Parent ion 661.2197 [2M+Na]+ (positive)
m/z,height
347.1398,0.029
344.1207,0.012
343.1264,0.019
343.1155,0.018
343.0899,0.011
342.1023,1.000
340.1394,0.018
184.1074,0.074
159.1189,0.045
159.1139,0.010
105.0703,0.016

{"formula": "C13H16F3N3O3", "groups": "methoxy; urea; pyridine; morpholine; trifluoromethyl", "smiles": "COc1cc(C(F)(F)F)ncc1NC(=O)N1CCOCC1C", "instrument": "Bruker timsTOF Pro 2", "collision_energy": "20/40/60 eV combined", "ccs": "244.9"}
